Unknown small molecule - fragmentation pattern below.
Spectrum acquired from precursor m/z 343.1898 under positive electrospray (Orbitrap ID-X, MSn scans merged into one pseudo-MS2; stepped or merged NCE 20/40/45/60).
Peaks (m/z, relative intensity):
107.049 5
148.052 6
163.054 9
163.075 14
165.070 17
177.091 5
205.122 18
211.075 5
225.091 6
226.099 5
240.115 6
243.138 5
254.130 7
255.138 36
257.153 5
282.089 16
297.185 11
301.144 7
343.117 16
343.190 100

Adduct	[M+H]+
Neutral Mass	342.1831
Precursor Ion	C21H27O4+
Fragments	255.138 C17H19O2+; 205.122 C13H17O2+; 163.075 C10H11O2+
Formula	C21H26O4
Rdbe	9
Class	Steroids and steroid derivatives
Groups	lactone, phenol, methoxy, benzene ring
Smiles	CC12CCC3=C(COC3=O)C1CCc1c(OC)c(C(C)C)cc(O)c12
Name	Neotriptophenolide
